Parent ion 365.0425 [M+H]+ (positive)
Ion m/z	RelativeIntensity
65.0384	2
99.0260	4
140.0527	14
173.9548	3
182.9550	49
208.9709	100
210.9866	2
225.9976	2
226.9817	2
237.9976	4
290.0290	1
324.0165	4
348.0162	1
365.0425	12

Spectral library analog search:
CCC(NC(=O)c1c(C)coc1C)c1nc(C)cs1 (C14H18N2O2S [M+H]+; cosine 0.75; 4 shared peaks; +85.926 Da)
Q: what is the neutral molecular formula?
C15H17BrN4S
Which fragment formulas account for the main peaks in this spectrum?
237.9976 C9H9BrN3+, 208.9709 C8H6BrN2+, 140.0527 C7H10NS+
Inferred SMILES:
Cc1nc(C)c(CCNCc2cn3ccc(Br)cc3n2)s1
MS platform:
Orbitrap ID-X
Collision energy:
NCE 20/30/60 merged
